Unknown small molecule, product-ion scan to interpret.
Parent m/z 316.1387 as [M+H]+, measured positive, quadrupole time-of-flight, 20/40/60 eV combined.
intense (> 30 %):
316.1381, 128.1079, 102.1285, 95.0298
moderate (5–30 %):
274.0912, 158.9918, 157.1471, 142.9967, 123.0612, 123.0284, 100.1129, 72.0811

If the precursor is [M+H]+, then M = 316.1387 - 1.0073 = 315.1314 Da.
The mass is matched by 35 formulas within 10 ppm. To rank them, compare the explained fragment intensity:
C15H22FNO3S +3.1 ppm, 91%
C12H18FN5O4 -9.1 ppm, 83%
C13H16F3N5O +2.3 ppm, 67%
A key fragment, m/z 158.9918, matches C6H4FO2S+ derived from C15H22FNO3S and has no counterpart in C12H18FN5O4.
Formula C15H22FNO3S matches the most product ion signal (+3.1 ppm, 5 rings plus double bonds).
Consistent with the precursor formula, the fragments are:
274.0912 C12H17FNO3S+, loss of propene (C3H6)
158.9918 C6H4FO2S+, loss of C9H19NO
157.1471 C9H19NO+, loss of C6H4FO2S
142.9967 C6H4FOS+, loss of C9H19NO2
128.1079 C7H14NO+, loss of C8H9FO2S
102.1285 C6H16N+, loss of C9H7FO3S
100.1129 C6H14N+, loss of C9H9FO3S
95.0298 C6H4F+, loss of C9H19NO3S
72.0811 C4H10N+, loss of C11H13FO3S
Substructures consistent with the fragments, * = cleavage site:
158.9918 *S(=O)(=O)c1ccc(F)cc1
157.1471 *C(C)C(=O)N(CCC)CCC
128.1079 *C(=O)N(CCC)CCC
102.1285 *N(CCC)CCC
Structure: CCCN(CCC)C(=O)C(C)S(=O)(=O)c1ccc(F)cc1 (C15H22FNO3S).
